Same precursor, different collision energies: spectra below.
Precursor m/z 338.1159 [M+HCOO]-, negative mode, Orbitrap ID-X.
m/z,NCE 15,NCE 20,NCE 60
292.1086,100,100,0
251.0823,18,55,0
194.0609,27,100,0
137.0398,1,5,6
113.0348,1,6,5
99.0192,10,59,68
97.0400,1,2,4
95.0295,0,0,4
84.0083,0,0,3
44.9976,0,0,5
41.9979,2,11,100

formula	C14H16FN3O3
smiles	Fc1ccc(C(C)(O)CNC(=O)Nc2conc2C)cc1
